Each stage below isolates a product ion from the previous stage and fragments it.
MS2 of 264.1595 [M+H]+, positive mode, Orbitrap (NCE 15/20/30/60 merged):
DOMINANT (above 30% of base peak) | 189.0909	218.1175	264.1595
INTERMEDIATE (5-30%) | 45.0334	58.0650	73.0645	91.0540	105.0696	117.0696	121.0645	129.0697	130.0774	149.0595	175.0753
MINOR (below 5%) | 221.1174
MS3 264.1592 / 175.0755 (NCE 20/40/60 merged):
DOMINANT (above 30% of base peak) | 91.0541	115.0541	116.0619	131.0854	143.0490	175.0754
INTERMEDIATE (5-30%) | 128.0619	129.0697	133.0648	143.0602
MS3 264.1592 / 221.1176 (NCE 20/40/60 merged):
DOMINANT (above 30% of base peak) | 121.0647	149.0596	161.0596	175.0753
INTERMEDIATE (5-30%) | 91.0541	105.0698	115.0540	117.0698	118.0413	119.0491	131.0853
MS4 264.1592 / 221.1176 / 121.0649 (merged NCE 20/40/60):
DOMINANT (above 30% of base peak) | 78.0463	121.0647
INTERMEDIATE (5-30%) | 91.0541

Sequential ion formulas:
C15H22NO3+, minus C4H11NO gives C11H11O2+
C15H22NO3+, minus C2H5N gives C13H17O3+, minus C5H8O2 gives C8H9O+
{"formula": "C15H21NO3", "smiles": "CCOC1CCNC(c2ccc(C(=O)OC)cc2)C1"}
